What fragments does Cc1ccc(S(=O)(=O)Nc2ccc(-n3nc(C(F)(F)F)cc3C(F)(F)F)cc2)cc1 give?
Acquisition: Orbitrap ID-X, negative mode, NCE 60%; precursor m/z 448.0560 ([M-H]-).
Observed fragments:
[63.962, 42] <O2S->
[155.017, 100] <C7H7O2S->
[198.041, 20]
[203.004, 27] <C5HF6N2->
[224.044, 32] <C10H5F3N3->
[267.023, 52]
[293.038, 23]
